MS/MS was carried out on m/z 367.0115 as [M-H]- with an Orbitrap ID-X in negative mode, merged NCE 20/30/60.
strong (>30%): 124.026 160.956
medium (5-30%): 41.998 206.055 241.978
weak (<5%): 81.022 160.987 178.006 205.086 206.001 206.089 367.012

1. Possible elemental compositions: C13H18Cl2N2O2S2 (+0.3 ppm), C11H6ClFN8O4 (+0.9 ppm), C13H10Cl2N6O3 (-1.0 ppm), C11H20Cl2FO4PS (+1.8 ppm), C7H10ClF4N6O3P (+3.0 ppm); 92 CHNOPSFCl formulas within 5 ppm
2. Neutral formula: C13H10Cl2N6O3
3. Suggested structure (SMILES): O=C(NCc1nn[nH]n1)c1cc(COc2c(Cl)cccc2Cl)on1
